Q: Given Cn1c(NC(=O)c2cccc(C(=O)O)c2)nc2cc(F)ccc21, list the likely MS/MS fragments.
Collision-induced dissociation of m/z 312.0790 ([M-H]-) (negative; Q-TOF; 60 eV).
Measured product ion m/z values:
Intense (30-100%) | 149.0395
Moderate (5-30%) | 164.0631 [C8H7FN3-]; 176.0271 [C8H3FN3O-]
Faint (0-5%) | 160.0319 [C8H3FN3-]
Collision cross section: 173.8
